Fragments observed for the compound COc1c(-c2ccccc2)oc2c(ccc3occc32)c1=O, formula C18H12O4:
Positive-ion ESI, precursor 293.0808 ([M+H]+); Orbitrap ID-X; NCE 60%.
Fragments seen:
BIG PEAKS [above 30% of base peak]: 277.049 [C17H9O4+]
MID-SIZE PEAKS [5-30%]: 278.057 [C17H10O4+] 250.062 [C16H10O3+] 221.060 194.072
SMALL PEAKS [below 5%]: 249.054 [C16H9O3+] 165.070 145.028 105.033
